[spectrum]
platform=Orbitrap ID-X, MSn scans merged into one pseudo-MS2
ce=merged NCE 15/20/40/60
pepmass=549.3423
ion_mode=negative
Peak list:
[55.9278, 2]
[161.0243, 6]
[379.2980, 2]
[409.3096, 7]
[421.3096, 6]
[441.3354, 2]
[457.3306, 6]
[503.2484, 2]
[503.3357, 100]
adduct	[M+HCOO]-
precursor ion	C31H49O8-
fragments	503.3357 C30H47O6-, 457.3306 C29H45O4-, 421.3096 C29H41O2-, 409.3096 C28H41O2-
neutral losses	CH2O2 (formic acid from the adduct) to 503.3357
formula	C30H48O6
rdbe	7
class	Prenol lipids / Triterpenoids
groups	carboxylic acid, alcohol
smiles	C1C=C2C3C(O)C(C)(C)CCC3(C(=O)O)CCC2(C)C2(C)CCC3C(C)(CO)C(O)C(O)CC3(C)C12
name	arjungenin
